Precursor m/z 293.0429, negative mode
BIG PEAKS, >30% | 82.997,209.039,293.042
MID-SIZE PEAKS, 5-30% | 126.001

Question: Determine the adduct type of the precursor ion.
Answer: [M-H]-
Question: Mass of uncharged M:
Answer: 294.0497
Question: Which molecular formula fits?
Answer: C13H14N2O2S2
Question: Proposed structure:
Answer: c1ccc(C(=O)NC(C)CNC(=O)c2cccs2)s1
Question: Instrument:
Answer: Bruker timsTOF Pro 2
Question: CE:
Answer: 20 eV
Question: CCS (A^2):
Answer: 167.3
